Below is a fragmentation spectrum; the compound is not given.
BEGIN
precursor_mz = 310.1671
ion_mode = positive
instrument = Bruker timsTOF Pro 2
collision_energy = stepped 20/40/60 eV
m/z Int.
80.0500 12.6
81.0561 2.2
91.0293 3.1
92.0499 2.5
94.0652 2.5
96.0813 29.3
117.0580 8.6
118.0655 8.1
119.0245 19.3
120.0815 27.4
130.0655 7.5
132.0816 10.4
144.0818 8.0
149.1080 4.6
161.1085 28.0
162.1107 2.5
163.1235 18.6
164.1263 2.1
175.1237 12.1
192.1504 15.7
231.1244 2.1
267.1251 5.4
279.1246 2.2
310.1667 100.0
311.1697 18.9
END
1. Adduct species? [M+H]+
2. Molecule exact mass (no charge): 309.1590
3. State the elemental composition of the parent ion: C17H20N5O+
4. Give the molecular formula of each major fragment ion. 161.1085 C10H13N2+; 120.0815 C8H10N+; 96.0813 C6H10N+
5. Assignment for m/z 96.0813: C6H10N+
6. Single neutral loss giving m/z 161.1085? C7H7N3O
7. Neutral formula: C17H19N5O
8. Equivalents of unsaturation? 11
9. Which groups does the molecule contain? amide; tertiary amine; nitrile; pyridine; pyrrolidine
10. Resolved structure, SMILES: CN1CCC(CNC(=O)c2cc(C#N)c[nH]2)C1c1cccnc1
